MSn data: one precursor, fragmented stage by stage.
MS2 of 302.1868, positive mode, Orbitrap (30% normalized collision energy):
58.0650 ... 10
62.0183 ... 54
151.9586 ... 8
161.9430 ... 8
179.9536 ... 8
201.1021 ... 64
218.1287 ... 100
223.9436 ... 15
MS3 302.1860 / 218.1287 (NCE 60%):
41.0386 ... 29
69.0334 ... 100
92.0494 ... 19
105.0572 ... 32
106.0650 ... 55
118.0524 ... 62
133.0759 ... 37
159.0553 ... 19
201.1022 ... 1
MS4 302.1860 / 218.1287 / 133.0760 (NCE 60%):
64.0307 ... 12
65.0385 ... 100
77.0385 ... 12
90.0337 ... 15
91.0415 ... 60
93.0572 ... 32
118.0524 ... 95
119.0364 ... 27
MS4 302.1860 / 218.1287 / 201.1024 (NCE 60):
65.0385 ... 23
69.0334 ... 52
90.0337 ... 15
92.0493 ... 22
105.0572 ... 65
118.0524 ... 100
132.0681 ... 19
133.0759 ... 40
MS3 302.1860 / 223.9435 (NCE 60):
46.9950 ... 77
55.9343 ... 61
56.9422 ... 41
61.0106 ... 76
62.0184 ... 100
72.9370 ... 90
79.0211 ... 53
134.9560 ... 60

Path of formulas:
C17H24N3O2+, minus C5H8O gives C12H16N3O+, minus C4H7NO gives C8H9N2+
C17H24N3O2+, minus C5H8O gives C12H16N3O+, minus H3N gives C12H13N2O+
ADDUCT: [M+H]+
FORMULA: C17H23N3O2
SMILES: CCCCC(=O)NN=C(C)c1cccc(NC(=O)C2CC2)c1
